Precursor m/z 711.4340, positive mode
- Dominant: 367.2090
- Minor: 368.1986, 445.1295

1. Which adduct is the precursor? [2M+Na]+
2. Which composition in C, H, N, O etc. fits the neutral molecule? C19H28N4O2
3. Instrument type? Bruker timsTOF Pro 2
4. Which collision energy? 60 eV
5. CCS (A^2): 273.5
